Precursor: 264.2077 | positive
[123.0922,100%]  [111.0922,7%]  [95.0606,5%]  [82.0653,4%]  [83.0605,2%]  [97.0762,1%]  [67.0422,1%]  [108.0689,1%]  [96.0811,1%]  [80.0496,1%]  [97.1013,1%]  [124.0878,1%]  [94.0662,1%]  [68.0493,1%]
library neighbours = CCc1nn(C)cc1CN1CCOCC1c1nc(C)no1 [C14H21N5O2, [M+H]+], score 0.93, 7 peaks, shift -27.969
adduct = [M+H]+
candidate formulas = C12H26FN3O2 (-1.8 ppm), C15H25N3O (+2.5 ppm), C13H30NO2P (-3.8 ppm), C14H30ClNO (-4.4 ppm), C8H22FN9 (+8.4 ppm)
formula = C15H25N3O
groups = amide; pyrazole
smiles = CCc1nn(C)cc1CNC(=O)C(C)(C)C1CCC1
instrument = Bruker timsTOF Pro 2
collision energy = 40 eV
ccs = 170.0
